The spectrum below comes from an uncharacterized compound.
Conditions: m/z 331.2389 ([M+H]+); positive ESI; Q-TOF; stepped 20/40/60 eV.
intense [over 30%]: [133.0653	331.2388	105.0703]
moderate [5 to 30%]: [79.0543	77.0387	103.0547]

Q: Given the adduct [M+H]+, what is the neutral mass? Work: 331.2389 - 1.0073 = 330.2316 Da.
10 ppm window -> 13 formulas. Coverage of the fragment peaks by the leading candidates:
C13H30N8S +0.6 ppm, 39%
C20H30N2O2 +2.7 ppm, 100%
C15H28F2N6 -8.3 ppm, 39%
C25H30 -9.5 ppm, 43%
The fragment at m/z 133.0653 argues against C25H30, since only C20H30N2O2 gives a fit, namely C9H9O+.
Chosen: C20H30N2O2. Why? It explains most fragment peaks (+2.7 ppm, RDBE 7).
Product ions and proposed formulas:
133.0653 C9H9O+, loss of C11H22N2O
105.0703 C8H9+, loss of C12H22N2O2
103.0547 C8H7+, loss of C12H24N2O2
79.0543 C6H7+, loss of C14H24N2O2
77.0387 C6H5+, loss of C14H26N2O2; phenyl
Explained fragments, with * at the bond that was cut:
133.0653 *C(=O)c1cccc(C)c1C
105.0703 *c1cccc(C)c1C
103.0547 *c1cccc(C)c1C
Candidate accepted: Cc1cccc(C(=O)N2CCC(CCN3CCOCC3)CC2)c1C, C20H30N2O2.
